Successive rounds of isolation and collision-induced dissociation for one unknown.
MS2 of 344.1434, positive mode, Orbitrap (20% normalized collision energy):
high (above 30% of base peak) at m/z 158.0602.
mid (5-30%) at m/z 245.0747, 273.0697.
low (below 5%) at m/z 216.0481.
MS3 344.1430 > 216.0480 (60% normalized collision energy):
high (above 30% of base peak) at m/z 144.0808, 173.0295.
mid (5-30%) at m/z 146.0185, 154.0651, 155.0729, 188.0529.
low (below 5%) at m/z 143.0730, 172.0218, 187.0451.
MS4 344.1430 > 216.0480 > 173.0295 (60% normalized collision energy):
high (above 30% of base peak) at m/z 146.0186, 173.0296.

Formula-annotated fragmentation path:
C18H22N3O2S+ -(C6H12N2O)-> C12H10NOS+ -(C2H3O)-> C10H7NS+
Which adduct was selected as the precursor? [M+H]+. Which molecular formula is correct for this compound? C18H21N3O2S. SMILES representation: Cc1cccc2cc(C(=O)N3CSCC3C(=O)NCC3CC3)[nH]c12.
